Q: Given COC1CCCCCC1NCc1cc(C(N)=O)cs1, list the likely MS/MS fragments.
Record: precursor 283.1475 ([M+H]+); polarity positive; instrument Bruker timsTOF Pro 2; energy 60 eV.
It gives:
68.979[0.08]
85.011[0.48]
94.995[0.19]
97.011[0.19]
112.021[0.06]
113.006[1.00]
140.017[0.19]
